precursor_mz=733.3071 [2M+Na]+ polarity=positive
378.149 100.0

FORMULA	C21H22FNO3
PRECURSOR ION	C42H44F2N2NaO6+
RDBE	11
INSTRUMENT	Bruker timsTOF Pro 2
COLLISION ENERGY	60 eV
CCS	268.1
